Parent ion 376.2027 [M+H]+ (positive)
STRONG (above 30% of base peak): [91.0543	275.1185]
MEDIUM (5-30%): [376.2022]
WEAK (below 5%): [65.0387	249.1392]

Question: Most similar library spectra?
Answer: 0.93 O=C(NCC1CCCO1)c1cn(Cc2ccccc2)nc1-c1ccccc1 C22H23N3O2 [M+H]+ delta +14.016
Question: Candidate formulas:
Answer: C17H30ClF4NO (+0.6 ppm), C23H25N3O2 (+2.0 ppm), C15H29F4N3OS (-3.5 ppm), C13H31F2N5OS2 (+4.3 ppm), C13H29N9S2 (-8.8 ppm); 59 CHNOPSFCl formulas within 10 ppm
Question: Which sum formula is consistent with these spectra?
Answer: C23H25N3O2
Question: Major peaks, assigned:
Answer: 275.1185 C18H15N2O+, 91.0543 C7H7+
Question: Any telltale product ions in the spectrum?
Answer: 91.0543 = benzyl/tropylium
Question: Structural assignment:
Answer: Cc1ccc(-c2nn(Cc3ccccc3)cc2C(=O)NCC2CCCO2)cc1
Question: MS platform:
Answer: Bruker timsTOF Pro 2
Question: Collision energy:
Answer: 20/40/60 eV combined
Question: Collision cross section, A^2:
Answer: 198.7
